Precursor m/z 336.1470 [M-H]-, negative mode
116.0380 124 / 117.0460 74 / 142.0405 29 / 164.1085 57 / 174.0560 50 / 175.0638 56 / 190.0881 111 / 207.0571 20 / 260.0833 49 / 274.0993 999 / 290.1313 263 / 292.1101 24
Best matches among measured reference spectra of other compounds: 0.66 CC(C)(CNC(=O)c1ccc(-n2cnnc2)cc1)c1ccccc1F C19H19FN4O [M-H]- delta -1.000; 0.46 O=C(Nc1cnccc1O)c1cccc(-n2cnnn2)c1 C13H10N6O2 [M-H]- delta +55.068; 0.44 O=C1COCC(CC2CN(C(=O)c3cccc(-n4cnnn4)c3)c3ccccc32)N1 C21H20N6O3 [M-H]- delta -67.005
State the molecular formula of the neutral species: C18H19N5O2
Elemental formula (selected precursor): C18H18N5O2-
Label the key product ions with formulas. 190.0881 C11H12NO2-, 175.0638 C8H7N4O-, 174.0560 C10H8NO2-, 164.1085 C10H14NO-
Best-matching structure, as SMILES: CC(C)(C)c1ccc(O)c(NC(=O)c2cccc(-n3cnnn3)c2)c1
Which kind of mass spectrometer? Bruker timsTOF Pro 2
Collision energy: 40 eV
Collision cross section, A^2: 189.0
